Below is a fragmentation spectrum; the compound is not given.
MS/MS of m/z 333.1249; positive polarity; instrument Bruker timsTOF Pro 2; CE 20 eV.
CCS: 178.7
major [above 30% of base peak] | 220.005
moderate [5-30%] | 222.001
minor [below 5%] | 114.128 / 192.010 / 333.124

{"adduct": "[M+H]+", "precursor_ion": "C15H20F3N2OS+", "formula": "C15H19F3N2OS", "rdbe": "6", "smiles": "O=C(CSc1ccc(C(F)(F)F)cn1)NC1CCCCCC1"}
